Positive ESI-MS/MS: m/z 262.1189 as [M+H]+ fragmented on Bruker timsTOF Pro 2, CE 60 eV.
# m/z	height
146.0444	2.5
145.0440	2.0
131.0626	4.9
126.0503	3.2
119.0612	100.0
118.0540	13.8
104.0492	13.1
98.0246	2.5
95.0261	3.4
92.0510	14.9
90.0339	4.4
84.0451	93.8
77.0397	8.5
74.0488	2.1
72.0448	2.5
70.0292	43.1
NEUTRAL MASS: 261.1113
FRAGMENTS: 119.0612 C7H7N2+; 118.0540 C7H6N2+; 84.0451 C4H6NO+; 77.0397 C6H5+; 70.0292 C3H4NO+
FORMULA: C13H15N3O3
RDBE: 8
SMILES: O=C(O)CCNC(=O)CCn1cnc2ccccc21
